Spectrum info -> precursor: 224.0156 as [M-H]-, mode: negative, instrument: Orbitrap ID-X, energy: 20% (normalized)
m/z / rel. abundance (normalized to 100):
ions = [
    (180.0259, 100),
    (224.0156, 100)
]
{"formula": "C10H5F2NO3", "groups": "carboxylic acid, benzene ring, pyridine, aryl fluoride", "smiles": "O=C(O)c1c[nH]c2cc(F)c(F)cc2c1=O"}
